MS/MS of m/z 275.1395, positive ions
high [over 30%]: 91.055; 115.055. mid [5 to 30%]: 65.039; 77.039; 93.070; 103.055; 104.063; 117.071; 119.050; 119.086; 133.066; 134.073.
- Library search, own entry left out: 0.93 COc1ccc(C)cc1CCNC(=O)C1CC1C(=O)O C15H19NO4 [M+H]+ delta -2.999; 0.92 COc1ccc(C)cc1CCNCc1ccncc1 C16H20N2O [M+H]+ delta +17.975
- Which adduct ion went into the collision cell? [M+H]+
- Formulas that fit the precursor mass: C15H18N2O3 (+1.8 ppm), C11H22F3O2P (+4.6 ppm), C14H23ClO3 (-4.9 ppm), C8H15FN8O2 (+7.4 ppm); 18 CHNOPSFCl formulas within 10 ppm
- MolecularFormula: C15H18N2O3
- What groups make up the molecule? amide; methoxy; benzene ring
- Enter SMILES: COc1ccc(C)cc1CCNC(=O)c1cc(C)no1
- Instrument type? Bruker timsTOF Pro 2
- Which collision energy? 60 eV
- Collision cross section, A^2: 163.5
